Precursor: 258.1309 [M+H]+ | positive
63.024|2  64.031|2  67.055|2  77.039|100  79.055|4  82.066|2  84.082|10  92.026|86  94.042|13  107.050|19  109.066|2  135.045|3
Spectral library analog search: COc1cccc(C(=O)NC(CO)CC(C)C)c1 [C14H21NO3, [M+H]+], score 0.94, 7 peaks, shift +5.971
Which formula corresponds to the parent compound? C13H17F2NO2
Write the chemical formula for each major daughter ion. 94.042 C6H6O+; 92.026 C6H4O+; 84.082 C5H10N+
Inferred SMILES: COc1cccc(C(=O)NCCCC(C)(F)F)c1
Which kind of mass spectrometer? Bruker timsTOF Pro 2
CE: 60 eV
CCS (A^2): 155.1
